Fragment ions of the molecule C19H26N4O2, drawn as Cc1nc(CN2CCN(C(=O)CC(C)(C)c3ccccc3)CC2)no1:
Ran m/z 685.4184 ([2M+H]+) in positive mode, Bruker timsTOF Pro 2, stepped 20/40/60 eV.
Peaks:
#Ion m/z | Abundance
91.0564 | 25
99.0917 | 90
119.0863 | 90
183.1246 | 211
259.1813 | 100
343.2135 | 1000
